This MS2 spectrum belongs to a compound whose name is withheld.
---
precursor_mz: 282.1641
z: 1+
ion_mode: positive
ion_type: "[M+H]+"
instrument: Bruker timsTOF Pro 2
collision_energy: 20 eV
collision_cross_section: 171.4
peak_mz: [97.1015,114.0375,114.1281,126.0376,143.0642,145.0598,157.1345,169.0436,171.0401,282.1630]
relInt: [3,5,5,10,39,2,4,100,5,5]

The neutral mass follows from [M+H]+ as 282.1641 - 1.0073 = 281.1568 Da.
Of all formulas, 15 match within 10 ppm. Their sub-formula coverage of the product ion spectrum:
C11H24FN3O2S -1.8 ppm, 30%
C14H23N3OS +2.3 ppm, 94%
C9H18F3N7 -2.7 ppm, 5%
C12H28NO2PS -3.6 ppm, 8%
C7H20FN9S +7.8 ppm, 36%
Of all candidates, C14H23N3OS explains the product ions best (+2.3 ppm, RDBE 5).
Fragment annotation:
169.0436 C7H9N2OS+, loss of C7H15N
143.0642 C6H11N2S+, loss of C8H13NO
126.0376 C6H8NS+, loss of C8H16N2O
114.1281 C7H16N+, loss of C7H8N2OS
114.0375 C5H8NS+, loss of C9H16N2O
The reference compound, c1nc(CCNC(=O)NCC2(CCC)CC2)sc1C, has the formula C14H23N3OS.
